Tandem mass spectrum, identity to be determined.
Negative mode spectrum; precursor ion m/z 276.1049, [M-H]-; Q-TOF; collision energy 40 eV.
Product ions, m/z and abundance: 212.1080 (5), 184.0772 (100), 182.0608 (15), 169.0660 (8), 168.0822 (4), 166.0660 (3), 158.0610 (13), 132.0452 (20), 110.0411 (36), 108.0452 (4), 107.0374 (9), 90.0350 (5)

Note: [M-H]- assumed; M = 276.1049 + 1.0073 = 277.1122 Da.
formula_candidates=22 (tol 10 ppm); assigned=C15H16FNO3; error=+2.7 ppm; rdbe=8
Fragment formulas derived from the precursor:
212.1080 C14H14NO-, loss of CHFO2
184.0772 C12H10NO-, loss of C3H5FO2
182.0608 C12H8NO-, loss of C3H7FO2
158.0610 C10H8NO-, loss of C5H7FO2
132.0452 C8H6NO-, loss of C7H9FO2
110.0411 C6H5FN-, loss of C9H10O3
107.0374 C6H5NO-, loss of C9H10FO2
Substructures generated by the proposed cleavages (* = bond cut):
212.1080 *c1ccc(*)c(NC(=O)CC2=CCCCC2)c1
110.0411 *Nc1cc(*)ccc1F
On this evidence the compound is 3-[2-(cyclohex-1-en-1-yl)acetamido]-4-fluorobenzoic acid (C15H16FNO3), SMILES O=C(CC1=CCCCC1)Nc1cc(C(=O)O)ccc1F.
